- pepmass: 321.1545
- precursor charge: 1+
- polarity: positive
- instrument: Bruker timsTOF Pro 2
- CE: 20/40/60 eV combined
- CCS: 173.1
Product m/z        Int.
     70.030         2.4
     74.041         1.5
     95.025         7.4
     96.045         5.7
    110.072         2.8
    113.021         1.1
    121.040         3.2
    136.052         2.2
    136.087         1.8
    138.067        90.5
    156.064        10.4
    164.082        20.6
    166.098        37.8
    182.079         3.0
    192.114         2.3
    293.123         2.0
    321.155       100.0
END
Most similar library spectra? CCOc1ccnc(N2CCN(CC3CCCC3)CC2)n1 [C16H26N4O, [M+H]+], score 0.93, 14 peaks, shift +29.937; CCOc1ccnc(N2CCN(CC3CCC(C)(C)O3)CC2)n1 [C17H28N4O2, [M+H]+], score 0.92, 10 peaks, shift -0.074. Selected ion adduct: [M+H]+. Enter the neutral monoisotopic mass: 320.1460. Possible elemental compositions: C13H19F3N4O2 (+3.8 ppm), C11H16N10O2 (+4.5 ppm), C10H23F3N4O2S (-6.7 ppm), C18H19F3N2 (-8.8 ppm); 33 CHNOPSFCl formulas within 10 ppm. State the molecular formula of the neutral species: C13H19F3N4O2. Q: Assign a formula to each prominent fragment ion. 182.079 C7H11F3NO+, 156.064 C5H9F3NO+, 121.040 C6H5N2O+, 95.025 C4H3N2O+. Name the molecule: 3-[4-(4-ethoxypyrimidin-2-yl)piperazin-1-yl]-1,1,1-trifluoropropan-2-ol. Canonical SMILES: CCOc1ccnc(N2CCN(CC(O)C(F)(F)F)CC2)n1.
